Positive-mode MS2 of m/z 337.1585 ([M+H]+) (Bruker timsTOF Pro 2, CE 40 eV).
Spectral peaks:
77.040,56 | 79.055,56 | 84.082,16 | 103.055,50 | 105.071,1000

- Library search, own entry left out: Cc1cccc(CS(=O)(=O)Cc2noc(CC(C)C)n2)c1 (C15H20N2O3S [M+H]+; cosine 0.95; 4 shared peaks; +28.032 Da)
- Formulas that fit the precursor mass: C17H24N2O3S (+1.4 ppm), C17H22ClFN4 (-1.4 ppm), C20H20F4 (+3.3 ppm), C13H23F2N4O2P (-4.3 ppm), C15H23F3N2OS (+8.6 ppm); 49 CHNOPSFCl formulas within 10 ppm
- Chemical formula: C17H24N2O3S
- Which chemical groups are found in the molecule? amide; sulfonamide; benzene ring; piperidine
- Please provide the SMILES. Cc1cccc(CS(=O)(=O)NC2CCN(C(=O)C3CC3)CC2)c1
